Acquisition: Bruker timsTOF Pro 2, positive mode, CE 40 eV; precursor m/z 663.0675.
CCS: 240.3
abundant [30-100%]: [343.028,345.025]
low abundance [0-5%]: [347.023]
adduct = [2M+Na]+
formula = C15H13ClN2O2S
